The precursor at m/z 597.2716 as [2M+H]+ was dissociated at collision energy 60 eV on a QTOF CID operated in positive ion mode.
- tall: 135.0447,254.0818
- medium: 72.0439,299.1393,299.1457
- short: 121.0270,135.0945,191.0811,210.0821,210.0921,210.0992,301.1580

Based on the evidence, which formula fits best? C17H18N2O3. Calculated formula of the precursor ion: C34H37N4O6+. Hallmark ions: 135.0447 = methylenedioxybenzyl or methoxybenzoyl. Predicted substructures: amide, methoxy, benzene ring. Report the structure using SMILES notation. COc1ccc(C(=O)Nc2ccc(C(=O)N(C)C)cc2)cc1.
